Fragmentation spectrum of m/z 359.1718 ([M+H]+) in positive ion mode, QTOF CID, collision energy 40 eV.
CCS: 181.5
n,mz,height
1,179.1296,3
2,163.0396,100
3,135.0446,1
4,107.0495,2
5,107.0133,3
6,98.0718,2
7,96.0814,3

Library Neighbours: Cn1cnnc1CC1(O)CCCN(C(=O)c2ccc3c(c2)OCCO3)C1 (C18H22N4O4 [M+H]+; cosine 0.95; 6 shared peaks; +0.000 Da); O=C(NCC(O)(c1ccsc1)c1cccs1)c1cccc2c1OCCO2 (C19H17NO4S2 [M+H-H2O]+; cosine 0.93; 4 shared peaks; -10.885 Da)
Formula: C18H22N4O4
Fragments: 179.1296 C9H15N4+; 163.0396 C9H7O3+
Rdbe: 10
Smiles: Cn1cnnc1CC1(O)CCCN(C(=O)c2cccc3c2OCCO3)C1
